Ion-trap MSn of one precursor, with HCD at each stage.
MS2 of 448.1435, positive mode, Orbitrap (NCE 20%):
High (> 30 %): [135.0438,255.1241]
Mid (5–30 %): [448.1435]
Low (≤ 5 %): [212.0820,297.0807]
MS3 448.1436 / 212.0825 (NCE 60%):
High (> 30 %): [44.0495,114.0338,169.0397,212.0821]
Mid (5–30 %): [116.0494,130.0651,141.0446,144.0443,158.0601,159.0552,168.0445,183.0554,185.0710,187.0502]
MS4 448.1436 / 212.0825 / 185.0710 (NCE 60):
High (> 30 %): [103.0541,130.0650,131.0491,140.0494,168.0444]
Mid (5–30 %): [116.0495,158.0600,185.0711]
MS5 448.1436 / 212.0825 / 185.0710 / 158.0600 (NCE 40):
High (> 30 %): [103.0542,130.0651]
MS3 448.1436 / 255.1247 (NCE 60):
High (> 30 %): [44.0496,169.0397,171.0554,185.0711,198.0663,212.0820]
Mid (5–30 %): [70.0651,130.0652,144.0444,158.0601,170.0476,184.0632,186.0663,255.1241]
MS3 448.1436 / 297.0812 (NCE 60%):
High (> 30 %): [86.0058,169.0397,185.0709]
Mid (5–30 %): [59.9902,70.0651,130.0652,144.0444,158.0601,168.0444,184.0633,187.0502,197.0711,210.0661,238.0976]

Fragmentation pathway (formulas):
C23H22N5O3S+, minus C11H12N2O2S gives C12H10N3O+, minus CHN gives C11H9N2O+, minus CHN gives C10H8NO+
C23H22N5O3S+, minus C9H7NO2S gives C14H15N4O+
C23H22N5O3S+, minus C8H9NO2 gives C15H13N4OS+
1. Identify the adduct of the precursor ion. [M+H]+
2. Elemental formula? C23H21N5O3S
3. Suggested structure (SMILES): S=C(NCc1ccc2c(c1)OCO2)N1CCN(c2ncnc3c2oc2ccccc23)CC1
4. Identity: Amuvatinib
